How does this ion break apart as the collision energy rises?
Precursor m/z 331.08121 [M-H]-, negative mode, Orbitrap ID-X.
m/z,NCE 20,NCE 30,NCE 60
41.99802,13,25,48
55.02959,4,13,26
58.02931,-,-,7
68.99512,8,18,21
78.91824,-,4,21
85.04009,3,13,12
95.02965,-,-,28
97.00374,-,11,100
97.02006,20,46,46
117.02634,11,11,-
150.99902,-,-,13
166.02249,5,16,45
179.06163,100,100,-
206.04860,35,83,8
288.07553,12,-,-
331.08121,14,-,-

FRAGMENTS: 95.02965 C6H4F-, 68.99512 CF3-, 41.99802 CNO-
FORMULA: C13H12F4N4O2
SMILES: FC(F)(F)c1nn(CC(=O)NCc2ccc(F)cc2)c(=O)n1C
